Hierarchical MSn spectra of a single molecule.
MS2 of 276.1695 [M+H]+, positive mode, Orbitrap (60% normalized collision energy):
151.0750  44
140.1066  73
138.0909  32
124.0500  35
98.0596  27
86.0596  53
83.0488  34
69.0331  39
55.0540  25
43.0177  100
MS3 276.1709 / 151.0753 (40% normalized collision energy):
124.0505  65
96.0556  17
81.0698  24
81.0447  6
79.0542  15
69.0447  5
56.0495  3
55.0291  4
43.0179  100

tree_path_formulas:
C15H22N3O2+, minus C6H11N3 gives C9H11O2+
- Predicted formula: C15H21N3O2
- SMILES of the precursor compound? CCc1[nH]nc(NC(=O)c2cc(C(C)C)oc2C)c1C
